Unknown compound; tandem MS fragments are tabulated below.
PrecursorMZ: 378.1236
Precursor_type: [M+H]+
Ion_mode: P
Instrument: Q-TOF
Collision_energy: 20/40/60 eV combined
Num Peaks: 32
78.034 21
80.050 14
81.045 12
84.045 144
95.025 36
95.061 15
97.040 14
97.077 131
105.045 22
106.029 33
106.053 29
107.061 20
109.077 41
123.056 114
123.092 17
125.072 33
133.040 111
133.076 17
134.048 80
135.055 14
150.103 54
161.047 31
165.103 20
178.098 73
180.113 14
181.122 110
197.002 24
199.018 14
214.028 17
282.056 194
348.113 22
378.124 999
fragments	282.056 C11H12N3O4S+; 97.077 C5H9N2+; 84.045 C4H6NO+
formula	C16H19N5O4S
smiles	CCn1cc(C2OCCC2NS(=O)(=O)c2cnc3onc(C)c3c2)cn1
